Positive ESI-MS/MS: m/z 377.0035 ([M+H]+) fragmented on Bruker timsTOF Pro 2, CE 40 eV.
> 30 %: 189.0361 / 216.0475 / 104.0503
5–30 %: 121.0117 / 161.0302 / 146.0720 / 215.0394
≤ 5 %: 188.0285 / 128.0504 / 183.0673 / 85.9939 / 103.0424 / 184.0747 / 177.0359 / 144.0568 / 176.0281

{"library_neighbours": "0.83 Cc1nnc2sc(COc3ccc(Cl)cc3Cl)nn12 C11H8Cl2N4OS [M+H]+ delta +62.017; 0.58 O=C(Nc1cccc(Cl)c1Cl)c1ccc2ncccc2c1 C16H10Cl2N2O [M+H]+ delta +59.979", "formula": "C16H10Cl2N4OS", "fragments": "215.0394 C10H7N4S+", "smiles": "Clc1ccc(OCc2nn3c(-c4ccccc4)nnc3s2)c(Cl)c1"}
